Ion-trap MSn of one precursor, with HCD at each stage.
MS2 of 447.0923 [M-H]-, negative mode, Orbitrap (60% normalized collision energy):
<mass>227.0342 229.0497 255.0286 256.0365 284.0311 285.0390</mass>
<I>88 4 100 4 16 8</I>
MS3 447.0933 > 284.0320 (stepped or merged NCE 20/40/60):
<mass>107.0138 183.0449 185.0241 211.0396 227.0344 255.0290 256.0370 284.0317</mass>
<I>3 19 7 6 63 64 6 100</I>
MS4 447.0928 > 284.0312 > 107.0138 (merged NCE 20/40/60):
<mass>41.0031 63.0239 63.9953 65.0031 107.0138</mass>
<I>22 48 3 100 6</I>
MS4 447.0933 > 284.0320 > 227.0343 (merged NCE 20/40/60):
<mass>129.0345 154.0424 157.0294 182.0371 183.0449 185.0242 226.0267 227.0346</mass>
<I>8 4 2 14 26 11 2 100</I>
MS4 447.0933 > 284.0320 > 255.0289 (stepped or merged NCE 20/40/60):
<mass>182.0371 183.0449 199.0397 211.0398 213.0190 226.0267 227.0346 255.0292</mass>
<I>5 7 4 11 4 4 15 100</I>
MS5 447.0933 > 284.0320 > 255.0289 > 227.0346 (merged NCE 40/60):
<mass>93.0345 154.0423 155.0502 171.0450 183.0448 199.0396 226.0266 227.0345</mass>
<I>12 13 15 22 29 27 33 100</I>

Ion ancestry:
C21H19O11- -(C6H11O5)-> C15H8O6- -(C9H5O4)-> C6H3O2-
C21H19O11- -(C6H11O5)-> C15H8O6- -(CHO)-> C14H7O5- -(CO)-> C13H7O4-
formula	C21H20O11
class	Phenylpropanoids and polyketides > Flavonoids > Flavonoid glycosides
np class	Shikimates and Phenylpropanoids / Flavonoids
smiles	O=c1c(OC2OC(CO)C(O)C(O)C2O)c(-c2ccc(O)cc2)oc2cc(O)cc(O)c12
reported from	Camellia sinensis, Phaseolus vulgaris, Ginkgo biloba and others
